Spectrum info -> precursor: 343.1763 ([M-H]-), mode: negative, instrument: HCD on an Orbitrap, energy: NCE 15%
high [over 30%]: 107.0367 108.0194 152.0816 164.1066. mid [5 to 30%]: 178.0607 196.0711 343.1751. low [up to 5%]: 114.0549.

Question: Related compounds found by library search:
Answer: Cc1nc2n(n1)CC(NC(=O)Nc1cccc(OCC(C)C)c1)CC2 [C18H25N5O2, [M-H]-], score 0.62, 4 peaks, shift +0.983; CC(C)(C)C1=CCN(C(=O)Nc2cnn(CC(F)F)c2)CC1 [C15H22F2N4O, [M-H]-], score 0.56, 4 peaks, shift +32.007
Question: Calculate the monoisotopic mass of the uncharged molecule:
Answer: 344.1848
Question: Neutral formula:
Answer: C18H24N4O3
Question: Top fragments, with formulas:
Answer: 178.0607 C8H8N3O2-, 152.0816 C7H10N3O-, 108.0194 C4H2N3O-
Question: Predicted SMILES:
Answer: CCCCOc1ccc(NC(=O)Nc2cnn(C3CCOC3)c2)cc1
